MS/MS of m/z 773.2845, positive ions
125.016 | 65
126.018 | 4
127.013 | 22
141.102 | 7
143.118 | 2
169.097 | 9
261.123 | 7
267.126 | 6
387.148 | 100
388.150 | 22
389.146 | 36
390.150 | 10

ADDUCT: [2M+H]+
FORMULA: C21H23ClN2O3
FRAGMENTS: 261.123 C14H17N2O3+, 169.097 C8H13N2O2+, 141.102 C7H13N2O+, 125.016 C7H6Cl+
SMILES: C1CN(C)C2CN(C(=O)c3ccccc3OCc3ccc(Cl)cc3)CC2O1
INSTRUMENT: Bruker timsTOF Pro 2
COLLISION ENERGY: stepped 20/40/60 eV
CCS: 268.6
